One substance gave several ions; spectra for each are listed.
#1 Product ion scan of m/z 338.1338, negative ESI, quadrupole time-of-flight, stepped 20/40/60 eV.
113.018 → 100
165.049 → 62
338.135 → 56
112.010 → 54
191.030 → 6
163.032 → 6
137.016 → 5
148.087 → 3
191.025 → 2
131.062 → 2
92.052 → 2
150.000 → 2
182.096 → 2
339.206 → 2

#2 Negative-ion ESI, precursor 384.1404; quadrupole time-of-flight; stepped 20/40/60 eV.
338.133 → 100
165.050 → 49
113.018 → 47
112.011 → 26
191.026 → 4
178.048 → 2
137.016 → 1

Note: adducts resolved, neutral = 339.1411 from 338.1338 as [M-H]-; 339.1422 from 384.1404 as [M+HCOO]-.
Q: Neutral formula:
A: C19H21N3OS
Q: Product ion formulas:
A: from the [M+HCOO]- precursor, 338.133 C19H20N3OS-, 165.050 C8H9N2S-
Q: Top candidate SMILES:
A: n1c(C)cn2c(CCC(=O)NC3CC3c3ccccc3C)csc12
